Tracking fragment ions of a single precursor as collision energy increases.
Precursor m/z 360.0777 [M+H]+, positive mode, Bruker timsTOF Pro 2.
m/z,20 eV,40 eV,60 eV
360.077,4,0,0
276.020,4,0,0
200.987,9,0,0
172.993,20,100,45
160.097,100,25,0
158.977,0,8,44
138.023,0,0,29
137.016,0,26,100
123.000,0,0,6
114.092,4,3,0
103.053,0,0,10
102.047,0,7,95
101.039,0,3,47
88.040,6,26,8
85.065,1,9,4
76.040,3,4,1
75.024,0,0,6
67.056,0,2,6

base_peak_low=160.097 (C7H14NO3+); base_peak_high=137.016 (C8H6Cl+)
{"formula": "C16H19Cl2NO4", "smiles": "c1ccc(CCC(=O)N(CC(=O)O)C2CCOCC2)c(Cl)c1Cl", "name": "2-[3-(2,3-dichlorophenyl)-N-(oxan-4-yl)propanamido]acetic acid"}
